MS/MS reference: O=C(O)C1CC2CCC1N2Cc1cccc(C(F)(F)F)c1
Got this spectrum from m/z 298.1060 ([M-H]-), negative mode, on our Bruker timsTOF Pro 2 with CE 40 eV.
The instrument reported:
298.1063 | 11 [C15H15F3NO2-] / 280.0963 | 3 [C15H13F3NO-] / 239.0564 | 7 [C12H8F3NO-] / 225.0403 | 3 [C11H6F3NO-] / 200.0693 | 5 [C10H9F3N-] / 180.0634 | 11 [C10H8F2N-] / 160.0571 | 13 / 145.0271 | 100 [C7H4F3-] / 140.0511 | 11
